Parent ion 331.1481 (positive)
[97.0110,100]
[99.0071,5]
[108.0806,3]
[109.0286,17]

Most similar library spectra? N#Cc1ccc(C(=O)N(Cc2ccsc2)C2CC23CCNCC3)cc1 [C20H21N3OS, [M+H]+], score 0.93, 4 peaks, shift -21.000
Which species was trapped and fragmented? [M+H]+
Which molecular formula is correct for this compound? C18H22N2O2S
Q: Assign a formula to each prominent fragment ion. 109.0286 C6H5O2+, 97.0110 C5H5S+
Connectivity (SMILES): C1C(N(Cc2ccsc2)C(=O)c2occc2C)C12CCNCC2
Which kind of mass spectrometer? Bruker timsTOF Pro 2
Energy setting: 60 eV
CCS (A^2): 178.4
